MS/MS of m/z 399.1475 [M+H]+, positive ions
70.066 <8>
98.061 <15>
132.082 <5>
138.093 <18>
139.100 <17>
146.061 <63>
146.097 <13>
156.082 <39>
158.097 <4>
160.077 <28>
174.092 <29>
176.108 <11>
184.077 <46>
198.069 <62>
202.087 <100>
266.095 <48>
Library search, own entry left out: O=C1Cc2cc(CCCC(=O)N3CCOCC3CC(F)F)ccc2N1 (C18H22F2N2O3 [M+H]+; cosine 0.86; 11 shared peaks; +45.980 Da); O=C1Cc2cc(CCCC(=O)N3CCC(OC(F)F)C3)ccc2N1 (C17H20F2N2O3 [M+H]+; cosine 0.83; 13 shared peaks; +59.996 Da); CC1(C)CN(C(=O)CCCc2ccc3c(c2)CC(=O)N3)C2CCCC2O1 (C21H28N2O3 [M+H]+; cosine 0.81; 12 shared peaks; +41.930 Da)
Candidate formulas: C22H23ClN2O3 (+1.3 ppm), C16H24ClN6O2P (+3.9 ppm), C13H26ClF3N2O6 (-7.3 ppm); 151 CHNOPSFCl formulas within 10 ppm
What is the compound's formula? C22H23ClN2O3
Precursor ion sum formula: C22H24ClN2O3+
What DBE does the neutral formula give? 12
Structure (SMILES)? O=C1Cc2cc(CCCC(=O)N3CCC(Oc4cccc(Cl)c4)C3)ccc2N1
MS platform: Bruker timsTOF Pro 2
CE: 40 eV
CCS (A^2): 197.6
